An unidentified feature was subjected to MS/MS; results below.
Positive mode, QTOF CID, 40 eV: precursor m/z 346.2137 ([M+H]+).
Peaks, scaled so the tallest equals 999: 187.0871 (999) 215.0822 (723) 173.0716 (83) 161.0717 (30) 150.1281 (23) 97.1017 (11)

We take [M+H]+, so the intact neutral weighs 346.2137 - 1.0073 = 345.2064 Da.
At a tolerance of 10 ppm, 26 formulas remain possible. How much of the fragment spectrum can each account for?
C19H27N3O3 +3.4 ppm, 100%
C9H25F2N9O3 +4.6 ppm, 98%
C15H31F3NO2P +5.7 ppm, 97%
Parsimony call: C19H27N3O3 (+3.4 ppm, RDBE 8) beats C9H25F2N9O3, which covers the fragments equally but needs more heteroatom kinds.
Here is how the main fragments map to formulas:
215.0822 C12H11N2O2+, loss of C7H17NO
187.0871 C11H11N2O+, loss of C8H17NO2
173.0716 C10H9N2O+, loss of C9H19NO2
161.0717 C9H9N2O+, loss of C10H19NO2
Substructures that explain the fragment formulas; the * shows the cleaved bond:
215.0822 *C(=O)CCCc1nc2ccccc2c(=O)[nH]1
187.0871 *CCCc1nc2ccccc2c(=O)[nH]1
173.0716 *CCc1nc2ccccc2c(=O)[nH]1
161.0717 *Cc1nc2ccccc2c(=O)[nH]1
Everything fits CCC(C)C(C)(O)CNC(=O)CCCc1nc2ccccc2c(=O)[nH]1, a C19H27N3O3 molecule.
